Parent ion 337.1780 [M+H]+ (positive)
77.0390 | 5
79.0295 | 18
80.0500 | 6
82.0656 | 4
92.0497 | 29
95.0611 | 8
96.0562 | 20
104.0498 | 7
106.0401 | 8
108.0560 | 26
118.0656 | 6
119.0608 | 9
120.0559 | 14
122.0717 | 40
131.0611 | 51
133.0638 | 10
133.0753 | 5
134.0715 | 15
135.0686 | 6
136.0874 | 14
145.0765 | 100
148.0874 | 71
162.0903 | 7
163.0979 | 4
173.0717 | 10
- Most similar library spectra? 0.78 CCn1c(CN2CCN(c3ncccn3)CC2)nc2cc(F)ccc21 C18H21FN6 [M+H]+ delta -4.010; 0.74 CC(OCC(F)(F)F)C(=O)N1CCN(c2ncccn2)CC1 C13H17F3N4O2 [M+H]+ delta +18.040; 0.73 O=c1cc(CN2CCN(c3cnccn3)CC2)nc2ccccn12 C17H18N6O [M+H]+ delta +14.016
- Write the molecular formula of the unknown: C18H20N6O
- Identify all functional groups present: amide, benzene ring, piperazine, imidazole, pyrimidine
- Which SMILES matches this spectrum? Cc1nc2ccccc2n1CC(=O)N1CCN(c2ncccn2)CC1
- Which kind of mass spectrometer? Bruker timsTOF Pro 2
- Which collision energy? 60 eV
- Collision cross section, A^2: 184.3
